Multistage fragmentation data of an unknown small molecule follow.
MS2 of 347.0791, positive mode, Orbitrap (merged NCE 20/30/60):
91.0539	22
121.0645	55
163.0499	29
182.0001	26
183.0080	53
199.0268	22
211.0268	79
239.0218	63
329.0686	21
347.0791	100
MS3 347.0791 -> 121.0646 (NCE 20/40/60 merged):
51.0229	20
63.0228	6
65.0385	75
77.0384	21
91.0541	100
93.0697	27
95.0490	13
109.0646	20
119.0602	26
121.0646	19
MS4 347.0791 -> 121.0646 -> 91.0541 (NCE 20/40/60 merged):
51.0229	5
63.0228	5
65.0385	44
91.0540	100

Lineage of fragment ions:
C17H16ClN2O4+ -(C9H7ClN2O3)-> C8H9O+ -(CH2O)-> C7H7+
ADDUCT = [M+H]+
FORMULA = C17H15ClN2O4
SMILES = Cc1ccc(OCC(=O)NN=Cc2cc3c(cc2Cl)OCO3)cc1
NAME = N'-[(6-chloro-1,3-benzodioxol-5-yl)methylene]-2-(4-methylphenoxy)acetohydrazide
